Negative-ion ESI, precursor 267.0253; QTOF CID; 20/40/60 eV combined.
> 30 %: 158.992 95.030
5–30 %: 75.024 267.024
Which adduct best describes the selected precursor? [M-H]-
exact_mass_neutral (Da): 268.0318
What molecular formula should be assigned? C11H9FN2O3S
Major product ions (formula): 158.992 C6H4FO2S-; 95.030 C6H4F-; 75.024 C6H3-
SMILES: Fc1ccccc1S(=O)(=O)Nc1cccnc1O
